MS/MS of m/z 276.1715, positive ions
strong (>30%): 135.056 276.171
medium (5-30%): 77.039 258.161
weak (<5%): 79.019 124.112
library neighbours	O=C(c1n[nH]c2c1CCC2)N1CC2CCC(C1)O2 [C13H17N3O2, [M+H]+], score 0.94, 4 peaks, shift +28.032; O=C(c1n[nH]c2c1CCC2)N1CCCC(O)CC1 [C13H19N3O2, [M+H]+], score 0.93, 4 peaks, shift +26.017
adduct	[M+H]+
formula	C15H21N3O2
fragments	258.161 C15H20N3O+, 135.056 C7H7N2O+, 77.039 C6H5+
rdbe	7
smiles	O=C(c1cc2n(n1)CCC2)N1CC2CCC(O)CC2C1
name	2-{4H,5H,6H-pyrrolo[1,2-b]pyrazole-2-carbonyl}-octahydro-1H-isoindol-5-ol
instrument	Bruker timsTOF Pro 2
collision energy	20/40/60 eV combined
ccs	165.6
